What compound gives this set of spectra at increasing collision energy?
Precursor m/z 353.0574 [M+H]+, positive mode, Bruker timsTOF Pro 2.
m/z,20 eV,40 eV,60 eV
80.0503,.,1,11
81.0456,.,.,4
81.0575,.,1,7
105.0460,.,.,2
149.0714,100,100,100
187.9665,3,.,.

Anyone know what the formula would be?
C15H14Cl2N4O2
Propose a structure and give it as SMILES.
Cn1nc(C(=O)Nc2cc(C(N)=O)c(Cl)cc2Cl)cc1C1CC1
